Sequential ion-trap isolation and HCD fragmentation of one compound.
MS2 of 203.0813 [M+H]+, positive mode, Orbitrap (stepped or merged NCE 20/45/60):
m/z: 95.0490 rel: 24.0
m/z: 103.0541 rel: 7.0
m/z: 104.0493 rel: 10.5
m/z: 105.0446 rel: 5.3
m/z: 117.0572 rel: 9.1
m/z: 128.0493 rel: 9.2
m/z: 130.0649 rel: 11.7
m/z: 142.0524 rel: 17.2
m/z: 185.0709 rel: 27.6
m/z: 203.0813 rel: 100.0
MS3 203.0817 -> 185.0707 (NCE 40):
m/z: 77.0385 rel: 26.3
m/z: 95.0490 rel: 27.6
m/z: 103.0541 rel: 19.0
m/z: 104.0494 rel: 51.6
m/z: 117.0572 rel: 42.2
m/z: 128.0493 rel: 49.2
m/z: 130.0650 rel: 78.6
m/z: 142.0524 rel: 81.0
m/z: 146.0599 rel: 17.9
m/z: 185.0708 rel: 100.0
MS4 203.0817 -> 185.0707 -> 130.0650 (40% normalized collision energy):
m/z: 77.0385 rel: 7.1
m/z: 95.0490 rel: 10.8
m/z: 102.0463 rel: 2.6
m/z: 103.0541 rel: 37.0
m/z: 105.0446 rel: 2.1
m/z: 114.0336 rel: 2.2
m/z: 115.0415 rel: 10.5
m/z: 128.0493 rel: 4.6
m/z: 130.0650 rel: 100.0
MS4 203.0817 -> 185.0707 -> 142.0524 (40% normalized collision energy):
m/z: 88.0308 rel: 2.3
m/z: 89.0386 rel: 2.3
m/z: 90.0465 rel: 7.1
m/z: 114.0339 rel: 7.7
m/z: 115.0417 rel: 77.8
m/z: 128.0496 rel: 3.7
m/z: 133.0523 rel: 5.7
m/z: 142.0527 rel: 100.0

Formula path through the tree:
C11H11N2O2+ -(H2O)-> C11H9N2O+ -(C2HNO)-> C9H8N+
C11H11N2O2+ -(H2O)-> C11H9N2O+ -(C2H3O)-> C9H6N2+
- Molecular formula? C11H10N2O2
- Can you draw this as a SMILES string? Cc1cn(-c2ccccc2)nc1C(=O)O
